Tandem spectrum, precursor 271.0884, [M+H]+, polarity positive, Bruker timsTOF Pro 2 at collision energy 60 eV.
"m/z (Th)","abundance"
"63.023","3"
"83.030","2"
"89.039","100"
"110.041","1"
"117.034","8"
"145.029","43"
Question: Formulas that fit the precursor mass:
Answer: C10H14F4N2S (-1.0 ppm), C7H13ClF2N6O (+1.4 ppm), C15H11FN2O2 (+2.5 ppm); 29 CHNOPSFCl formulas within 10 ppm
Question: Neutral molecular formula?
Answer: C15H11FN2O2
Question: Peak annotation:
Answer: 145.029 C9H5O2+
Question: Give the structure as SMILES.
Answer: O=C(NCc1ncccc1F)c1coc2ccccc12
